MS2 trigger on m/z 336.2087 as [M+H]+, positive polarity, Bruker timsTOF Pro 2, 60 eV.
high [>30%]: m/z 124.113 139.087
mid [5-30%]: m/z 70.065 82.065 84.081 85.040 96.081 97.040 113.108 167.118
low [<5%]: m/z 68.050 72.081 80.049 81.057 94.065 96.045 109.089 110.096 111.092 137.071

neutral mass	335.2009
precursor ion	C18H27FN3O2+
fragments	124.113 C8H14N+; 113.108 C6H13N2+; 96.081 C6H10N+; 84.081 C5H10N+; 70.065 C4H8N+
diagnostic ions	70.065 = pyrrolinium (proline/pyrrolidine immonium)
formula	C18H26FN3O2
rdbe	7
groups	tertiary amine; urea; benzene ring; pyrrolidine; aryl fluoride
smiles	CC(CNC(=O)N1CCC(N2CCCC2)C1)Oc1ccccc1F
